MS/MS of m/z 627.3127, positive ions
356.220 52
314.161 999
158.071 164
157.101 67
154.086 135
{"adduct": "[2M+H]+", "formula": "C16H19N5O2", "smiles": "CN(C)C(=O)C1CC(=O)N(C2CN(c3ccncc3C#N)C2)C1", "instrument": "Bruker timsTOF Pro 2", "collision_energy": "40 eV", "ccs": "254.8"}
